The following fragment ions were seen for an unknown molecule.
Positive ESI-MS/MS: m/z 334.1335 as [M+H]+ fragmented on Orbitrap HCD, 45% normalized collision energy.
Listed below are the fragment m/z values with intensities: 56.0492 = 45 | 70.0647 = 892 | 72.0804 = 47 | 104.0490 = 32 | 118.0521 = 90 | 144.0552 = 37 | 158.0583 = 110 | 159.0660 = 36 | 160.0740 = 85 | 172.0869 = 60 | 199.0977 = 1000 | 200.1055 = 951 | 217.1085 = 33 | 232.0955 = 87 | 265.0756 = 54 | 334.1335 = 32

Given [M+H]+, one obtains M = 334.1335 - 1.0073 = 333.1262 Da.
Within 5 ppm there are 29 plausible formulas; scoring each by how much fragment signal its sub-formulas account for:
C13H13F2N9 +0.1 ppm, 97%
C15H16F5N3 -0.6 ppm, 97%
C15H19N5O2S +0.8 ppm, 100%
Formula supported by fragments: C15H19N5O2S, +0.8 ppm, RDBE 9.
Top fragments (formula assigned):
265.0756 C11H13N4O2S+, loss of C4H7N
200.1055 C11H12N4+, loss of C4H8NO2S
199.0977 C11H11N4+, loss of C4H9NO2S
160.0740 C8H8N4+, loss of C7H12NO2S
158.0583 C8H6N4+, loss of C7H14NO2S
72.0804 C4H10N+, loss of C11H10N4O2S
70.0647 C4H8N+, loss of C11H12N4O2S; pyrrolinium (proline/pyrrolidine immonium)
Candidate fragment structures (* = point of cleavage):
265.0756 *S(=O)(=O)c1cccc(-c2nc(NCC=C)n[nH]2)c1
200.1055 *c1cccc(-c2nc(NCC=C)n[nH]2)c1
199.0977 *c1cccc(-c2nc(NCC=C)n[nH]2)c1
160.0740 *Nc1n[nH]c(-c2cccc(*)c2)n1
Final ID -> C=CCNc1n[nH]c(-c2cccc(S(=O)(=O)N3CCCC3)c2)n1 | C15H19N5O2S
